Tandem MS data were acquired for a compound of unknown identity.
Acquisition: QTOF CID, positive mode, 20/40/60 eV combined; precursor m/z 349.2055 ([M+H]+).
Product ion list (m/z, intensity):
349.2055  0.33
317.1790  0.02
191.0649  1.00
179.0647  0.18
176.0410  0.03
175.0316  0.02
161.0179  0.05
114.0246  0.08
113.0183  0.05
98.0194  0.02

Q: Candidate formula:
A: C18H28N4OS
Q: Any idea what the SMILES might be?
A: COCCN1CCC(NCc2c(C)nc3scc(C4CC4)n23)CC1
Q: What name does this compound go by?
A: N-({3-cyclopropyl-6-methylimidazo[2,1-b][1,3]thiazol-5-yl}methyl)-1-(2-methoxyethyl)piperidin-4-amine
